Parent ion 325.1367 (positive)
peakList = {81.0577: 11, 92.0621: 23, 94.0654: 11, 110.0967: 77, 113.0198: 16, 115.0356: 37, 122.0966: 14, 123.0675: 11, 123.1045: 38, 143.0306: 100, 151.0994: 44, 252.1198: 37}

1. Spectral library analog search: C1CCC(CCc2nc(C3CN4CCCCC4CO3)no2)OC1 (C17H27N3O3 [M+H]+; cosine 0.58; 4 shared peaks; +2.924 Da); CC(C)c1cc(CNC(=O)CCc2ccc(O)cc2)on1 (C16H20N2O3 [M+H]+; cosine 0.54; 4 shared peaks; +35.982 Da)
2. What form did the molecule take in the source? [M+H]+
3. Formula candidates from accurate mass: C11H24N4O3S2 (+1.4 ppm), C7H20F3N6O3P (+2.4 ppm), C16H18F2N2O3 (+2.7 ppm), C9H21FN8S2 (-6.3 ppm), C15H26ClFO2S (-9.8 ppm); 50 CHNOPSFCl formulas within 10 ppm
4. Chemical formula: C16H18F2N2O3
5. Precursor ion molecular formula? C16H19F2N2O3+
6. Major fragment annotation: 151.0994 C9H13NO+, 143.0306 C7H5F2O+, 110.0967 C7H12N+
7. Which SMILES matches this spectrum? NC(=O)C12CCCC1CN(C(=O)COc1cc(F)cc(F)c1)C2
8. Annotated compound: rac-(3aR,6aR)-2-[2-(3,5-difluorophenoxy)acetyl]-octahydrocyclopenta[c]pyrrole-3a-carboxamide
9. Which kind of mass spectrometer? Bruker timsTOF Pro 2
10. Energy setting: 40 eV
11. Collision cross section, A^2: 175.1
